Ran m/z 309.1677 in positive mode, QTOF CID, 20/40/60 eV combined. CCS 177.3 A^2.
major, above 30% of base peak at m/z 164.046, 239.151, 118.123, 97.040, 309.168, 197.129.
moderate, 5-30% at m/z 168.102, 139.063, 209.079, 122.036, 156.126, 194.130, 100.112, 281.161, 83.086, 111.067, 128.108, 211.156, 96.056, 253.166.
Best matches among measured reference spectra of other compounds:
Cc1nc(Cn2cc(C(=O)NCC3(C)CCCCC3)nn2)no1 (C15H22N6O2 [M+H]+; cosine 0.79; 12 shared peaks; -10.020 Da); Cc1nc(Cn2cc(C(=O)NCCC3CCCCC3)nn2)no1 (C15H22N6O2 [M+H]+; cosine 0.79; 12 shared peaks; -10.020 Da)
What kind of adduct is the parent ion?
[M+H]+
Assigned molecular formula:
C13H20N6O3
Parent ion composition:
C13H21N6O3+
Proposed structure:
Cc1nc(Cn2cc(C(=O)NC(CO)C(C)(C)C)nn2)no1
